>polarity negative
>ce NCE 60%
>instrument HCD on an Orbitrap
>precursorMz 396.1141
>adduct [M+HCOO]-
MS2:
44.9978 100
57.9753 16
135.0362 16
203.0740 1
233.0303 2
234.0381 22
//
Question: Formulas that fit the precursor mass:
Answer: C15H18FN5O2S (-1.8 ppm), C16H24Cl2FNO2 (-2.6 ppm), C15H15F2N5O3 (+4.6 ppm); 35 CHNOPSFCl formulas within 5 ppm
Question: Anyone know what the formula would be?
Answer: C15H18FN5O2S
Question: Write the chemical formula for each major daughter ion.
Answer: 57.9753 CNS-
Question: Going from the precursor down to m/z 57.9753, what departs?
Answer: C15H19FN4O4
Question: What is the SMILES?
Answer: COCCNC(=O)CSc1nnc2n1CCN2c1ccc(F)cc1
